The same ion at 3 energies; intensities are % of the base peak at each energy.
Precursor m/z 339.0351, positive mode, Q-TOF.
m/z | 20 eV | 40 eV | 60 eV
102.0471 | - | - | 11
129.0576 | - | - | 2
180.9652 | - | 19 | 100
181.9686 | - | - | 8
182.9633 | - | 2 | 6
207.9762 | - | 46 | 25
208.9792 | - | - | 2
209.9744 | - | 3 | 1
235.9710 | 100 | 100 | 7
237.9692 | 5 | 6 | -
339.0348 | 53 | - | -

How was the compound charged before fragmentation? [M+H]+
Top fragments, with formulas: 235.9710 C10H7BrNO+; 207.9762 C9H7BrN+
Which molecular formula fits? C14H15BrN2O3
What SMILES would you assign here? Cc1ccc(Br)c2[nH]c(C(=O)NC3COCC3O)cc12
Compound: rac-7-bromo-N-[(3R,4R)-4-hydroxyoxolan-3-yl]-4-methyl-1H-indole-2-carboxamide
